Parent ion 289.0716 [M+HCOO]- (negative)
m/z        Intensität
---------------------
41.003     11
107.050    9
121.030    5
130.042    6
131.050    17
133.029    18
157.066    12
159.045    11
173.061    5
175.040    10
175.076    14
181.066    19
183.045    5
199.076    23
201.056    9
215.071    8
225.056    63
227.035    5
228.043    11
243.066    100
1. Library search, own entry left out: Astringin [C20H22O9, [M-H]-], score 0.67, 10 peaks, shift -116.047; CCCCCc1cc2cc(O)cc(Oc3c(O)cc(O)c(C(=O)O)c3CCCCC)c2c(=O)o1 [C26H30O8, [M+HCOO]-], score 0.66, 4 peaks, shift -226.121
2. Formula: C14H12O4
3. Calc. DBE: 9
4. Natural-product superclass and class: Shikimates and Phenylpropanoids; Stilbenoids
5. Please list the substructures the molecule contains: phenol; benzene ring
6. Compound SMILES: Oc1cc(O)cc(C=Cc2c(O)cccc2O)c1
7. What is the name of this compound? Gnetol
8. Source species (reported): Gnetum ula, Gnetum montanum, Gnetum klossii and 5 more
9. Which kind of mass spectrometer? Orbitrap ID-X, MSn scans merged into one pseudo-MS2
10. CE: stepped or merged NCE 15/20/40/60
